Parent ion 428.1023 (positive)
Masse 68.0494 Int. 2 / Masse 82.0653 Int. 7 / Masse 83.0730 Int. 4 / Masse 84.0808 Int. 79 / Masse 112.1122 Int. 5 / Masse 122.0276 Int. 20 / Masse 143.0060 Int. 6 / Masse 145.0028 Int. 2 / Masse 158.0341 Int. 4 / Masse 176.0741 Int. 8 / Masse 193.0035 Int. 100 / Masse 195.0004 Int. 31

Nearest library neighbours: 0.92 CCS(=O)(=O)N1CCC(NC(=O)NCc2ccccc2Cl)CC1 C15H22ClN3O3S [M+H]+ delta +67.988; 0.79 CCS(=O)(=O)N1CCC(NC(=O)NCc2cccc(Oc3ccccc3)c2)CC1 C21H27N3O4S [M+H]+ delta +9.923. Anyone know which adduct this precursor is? [M+H]+. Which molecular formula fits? C16H21ClF3N3O3S. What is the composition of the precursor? C16H22ClF3N3O3S+. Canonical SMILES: CCS(=O)(=O)N1CCC(NC(=O)NCc2ccc(C(F)(F)F)cc2Cl)CC1. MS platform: Bruker timsTOF Pro 2. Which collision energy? 60 eV. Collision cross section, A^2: 188.6.
